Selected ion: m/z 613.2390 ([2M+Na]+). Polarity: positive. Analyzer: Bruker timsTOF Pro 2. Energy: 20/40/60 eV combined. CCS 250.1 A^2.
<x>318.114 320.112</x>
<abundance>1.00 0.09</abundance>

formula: C15H21NO3S
fragments: 318.114 C15H21NNaO3S+
